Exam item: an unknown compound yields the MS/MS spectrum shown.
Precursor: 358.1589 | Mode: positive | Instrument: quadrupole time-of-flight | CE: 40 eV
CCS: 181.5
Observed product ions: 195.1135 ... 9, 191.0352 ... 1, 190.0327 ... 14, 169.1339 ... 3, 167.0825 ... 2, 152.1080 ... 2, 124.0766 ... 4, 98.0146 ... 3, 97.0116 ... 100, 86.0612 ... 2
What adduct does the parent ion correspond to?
[M+H]+
What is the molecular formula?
C19H23N3O2S
Structural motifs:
amide; lactam; piperidine; thiophene
Name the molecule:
1-(1-{1-[(thiophen-2-yl)methyl]-1H-pyrrole-2-carbonyl}piperidin-4-yl)pyrrolidin-2-one
Give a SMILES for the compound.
c1cc(C(=O)N2CCC(N3CCCC3=O)CC2)n(Cc2cccs2)c1
